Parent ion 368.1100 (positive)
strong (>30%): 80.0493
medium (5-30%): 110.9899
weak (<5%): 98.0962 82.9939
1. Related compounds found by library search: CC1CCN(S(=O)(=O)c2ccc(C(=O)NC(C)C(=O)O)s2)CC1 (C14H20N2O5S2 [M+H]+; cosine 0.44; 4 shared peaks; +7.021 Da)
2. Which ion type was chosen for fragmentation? [M+H]+
3. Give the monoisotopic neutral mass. 367.1024
4. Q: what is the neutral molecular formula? C16H21N3O3S2
5. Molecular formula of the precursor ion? C16H22N3O3S2+
6. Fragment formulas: 110.9899 C5H3OS+; 80.0493 C5H6N+
7. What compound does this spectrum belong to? 5-[(4-methylpiperidin-1-yl)sulfonyl]-N-[(1H-pyrrol-2-yl)methyl]thiophene-2-carboxamide
8. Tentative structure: CC1CCN(S(=O)(=O)c2ccc(C(=O)NCc3ccc[nH]3)s2)CC1
9. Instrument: Bruker timsTOF Pro 2
10. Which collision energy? 60 eV
11. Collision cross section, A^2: 195.3
